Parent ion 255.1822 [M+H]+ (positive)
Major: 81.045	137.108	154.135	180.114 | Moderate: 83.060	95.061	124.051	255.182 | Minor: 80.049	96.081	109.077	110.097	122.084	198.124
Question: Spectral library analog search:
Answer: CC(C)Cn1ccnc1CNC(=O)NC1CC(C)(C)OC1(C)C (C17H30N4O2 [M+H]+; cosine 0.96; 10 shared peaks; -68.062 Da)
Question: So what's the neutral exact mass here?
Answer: 254.1743
Question: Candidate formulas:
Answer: C9H23FN4O3 (-1.9 ppm), C12H22N4O2 (+2.5 ppm), C7H23ClN8 (+5.9 ppm)
Question: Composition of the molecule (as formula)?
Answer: C12H22N4O2
Question: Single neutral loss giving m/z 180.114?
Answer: C3H9NO
Question: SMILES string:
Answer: C(=O)(NCc1nccn1CC(C)C)NC(C)CO
Question: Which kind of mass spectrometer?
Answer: Bruker timsTOF Pro 2
Question: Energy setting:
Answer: 20/40/60 eV combined
Question: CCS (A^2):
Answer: 160.3
